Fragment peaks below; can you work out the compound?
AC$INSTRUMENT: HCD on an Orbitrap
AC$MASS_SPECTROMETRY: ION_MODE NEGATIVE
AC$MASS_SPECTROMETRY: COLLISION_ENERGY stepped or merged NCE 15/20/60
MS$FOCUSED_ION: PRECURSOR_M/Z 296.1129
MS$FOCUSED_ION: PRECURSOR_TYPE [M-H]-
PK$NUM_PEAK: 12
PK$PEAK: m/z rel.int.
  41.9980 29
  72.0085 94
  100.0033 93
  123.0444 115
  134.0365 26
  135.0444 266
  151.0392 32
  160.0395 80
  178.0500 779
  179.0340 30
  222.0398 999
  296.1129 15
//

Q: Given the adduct [M-H]-, what is the neutral mass? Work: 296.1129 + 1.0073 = 297.1202 Da.
11 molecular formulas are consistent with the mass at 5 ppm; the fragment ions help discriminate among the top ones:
C8H20N5O5P -0.1 ppm, 87%
C12H21F2NO3S -2.8 ppm, 53%
C14H19NO6 -3.6 ppm, 100%
Most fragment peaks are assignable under C14H19NO6, so it is kept (-3.6 ppm, RDBE 6).
Consistent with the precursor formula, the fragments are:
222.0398 C10H8NO5-, loss of C4H10O
178.0500 C9H8NO3-, loss of C5H10O3
135.0444 C8H7O2-, loss of C6H11NO4
123.0444 C7H7O2-, loss of C7H11NO4
72.0085 C2H2NO2-, loss of C12H16O4
Cleaved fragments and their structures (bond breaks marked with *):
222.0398 *C(=O)NC(Cc1ccc(O)c(O)c1)C(=O)O
135.0444 *C(*)Cc1ccc(O)c(O)c1
123.0444 *Cc1ccc(O)c(O)c1
72.0085 *NC(*)C(=O)O
What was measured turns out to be CC(C)(C)OC(=O)NC(Cc1ccc(O)c(O)c1)C(=O)O, i.e. C14H19NO6.
